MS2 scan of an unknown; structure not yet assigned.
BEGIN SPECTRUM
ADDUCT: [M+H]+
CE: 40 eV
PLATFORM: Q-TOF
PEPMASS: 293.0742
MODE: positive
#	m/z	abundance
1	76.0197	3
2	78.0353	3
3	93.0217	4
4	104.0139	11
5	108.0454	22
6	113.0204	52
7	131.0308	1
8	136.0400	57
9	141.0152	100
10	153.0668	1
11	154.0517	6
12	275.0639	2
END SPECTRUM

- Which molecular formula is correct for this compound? C14H10F2N2O3
- What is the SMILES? COC(=O)c1ccnc(NC(=O)c2cc(F)cc(F)c2)c1
